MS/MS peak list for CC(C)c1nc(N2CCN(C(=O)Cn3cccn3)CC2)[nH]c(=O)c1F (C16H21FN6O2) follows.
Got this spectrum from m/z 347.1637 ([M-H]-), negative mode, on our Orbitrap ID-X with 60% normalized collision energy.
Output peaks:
#1 41.9981|1.00
#2 196.0885|0.92
#3 239.1306|0.67
#4 67.0296|0.24
#5 124.0510|0.22
#6 170.0729|0.18
#7 222.1041|0.15
#8 194.0729|0.09
#9 156.0812|0.03
#10 213.1150|0.03
